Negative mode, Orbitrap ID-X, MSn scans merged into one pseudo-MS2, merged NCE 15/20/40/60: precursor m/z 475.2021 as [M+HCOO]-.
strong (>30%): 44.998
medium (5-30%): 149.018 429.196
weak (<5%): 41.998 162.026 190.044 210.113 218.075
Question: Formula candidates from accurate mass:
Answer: C22H30N4O3S (+0.1 ppm), C20H32F2N4S2 (+0.6 ppm), C23H31N2O4P (+4.1 ppm), C18H38O7S2 (-4.6 ppm); 63 CHNOPSFCl formulas within 5 ppm
Question: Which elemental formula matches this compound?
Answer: C22H30N4O3S
Question: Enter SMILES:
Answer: CCOC(=O)C1CCC(CNC(=O)N2CCCn3nc(-c4cccs4)cc3C2)CC1
